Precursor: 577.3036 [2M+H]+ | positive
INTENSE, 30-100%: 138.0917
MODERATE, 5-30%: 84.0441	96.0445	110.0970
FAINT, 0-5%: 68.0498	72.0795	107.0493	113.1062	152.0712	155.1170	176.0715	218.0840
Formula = C16H20N2O3
Fragments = 155.1170 C8H15N2O+; 152.0712 C8H10NO2+; 138.0917 C8H12NO+; 110.0970 C7H12N+; 96.0445 C5H6NO+; 84.0441 C4H6NO+
Rdbe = 8
Smiles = CC1CC1N1CC(NC(=O)Cc2ccccc2O)CC1=O
Instrument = Bruker timsTOF Pro 2
Collision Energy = 60 eV
Ccs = 231.7
